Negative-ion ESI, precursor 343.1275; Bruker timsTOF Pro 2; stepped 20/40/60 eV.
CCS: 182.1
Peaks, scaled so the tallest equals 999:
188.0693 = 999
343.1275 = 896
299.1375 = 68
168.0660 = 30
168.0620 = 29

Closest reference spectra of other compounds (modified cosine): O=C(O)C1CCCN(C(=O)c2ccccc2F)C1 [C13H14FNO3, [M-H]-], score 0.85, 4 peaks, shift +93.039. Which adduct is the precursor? [M-H]-. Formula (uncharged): C16H19F3N2O3. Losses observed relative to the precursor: CO2 (carbon dioxide) to 299.1375. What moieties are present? carboxylic acid, amide, pyridine, piperidine, trifluoromethyl. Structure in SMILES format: c1(C(C)(C)C(=O)N2CCCC(C(=O)O)C2)cccc(C(F)(F)F)n1.
